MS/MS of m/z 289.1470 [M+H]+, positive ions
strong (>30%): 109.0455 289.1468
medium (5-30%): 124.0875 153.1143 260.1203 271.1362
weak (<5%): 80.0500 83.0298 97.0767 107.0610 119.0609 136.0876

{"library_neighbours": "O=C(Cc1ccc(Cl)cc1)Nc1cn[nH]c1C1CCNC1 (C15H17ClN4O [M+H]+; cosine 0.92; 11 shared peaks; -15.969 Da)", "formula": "C15H17FN4O", "precursor_ion": "C15H18FN4O+", "fragments": "271.1362 C15H16FN4+, 260.1203 C14H15FN3O+, 124.0875 C6H10N3+, 109.0455 C7H6F+", "diagnostic_ions": "109.0455 = fluorobenzyl", "smiles": "O=C(Cc1ccccc1F)Nc1cn[nH]c1C1CCNC1", "instrument": "Bruker timsTOF Pro 2", "collision_energy": "stepped 20/40/60 eV"}
